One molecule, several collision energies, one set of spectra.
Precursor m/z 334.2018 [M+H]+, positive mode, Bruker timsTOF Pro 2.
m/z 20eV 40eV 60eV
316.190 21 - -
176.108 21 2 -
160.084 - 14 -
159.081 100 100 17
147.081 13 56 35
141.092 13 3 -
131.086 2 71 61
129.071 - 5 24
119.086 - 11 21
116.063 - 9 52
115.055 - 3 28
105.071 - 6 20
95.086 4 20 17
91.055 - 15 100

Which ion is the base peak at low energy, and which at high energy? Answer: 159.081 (C11H11O+) and 91.055 (C7H7+), respectively.
Formula	C19H27NO4
Smiles	Cc1cccc(CC(CNC(=O)CCC2CCOCC2)C(=O)O)c1
